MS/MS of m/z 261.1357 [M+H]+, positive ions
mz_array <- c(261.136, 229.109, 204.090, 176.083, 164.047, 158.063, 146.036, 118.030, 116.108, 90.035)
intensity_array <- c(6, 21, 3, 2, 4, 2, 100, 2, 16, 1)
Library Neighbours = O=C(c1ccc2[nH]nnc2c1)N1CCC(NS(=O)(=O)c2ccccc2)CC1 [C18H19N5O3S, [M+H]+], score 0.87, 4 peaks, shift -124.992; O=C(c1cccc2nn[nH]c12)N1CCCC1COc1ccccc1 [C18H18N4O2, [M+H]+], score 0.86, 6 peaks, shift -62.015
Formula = C13H16N4O2
Fragments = 229.109 C12H13N4O+, 146.036 C7H4N3O+, 116.108 C6H14NO+
Rdbe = 8
Name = N-cyclopropyl-N-(2-methoxyethyl)-1H-1,2,3-benzotriazole-7-carboxamide
Smiles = COCCN(C(=O)c1cccc2nn[nH]c12)C1CC1
Instrument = Bruker timsTOF Pro 2
Collision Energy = 20 eV
Ccs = 156.1
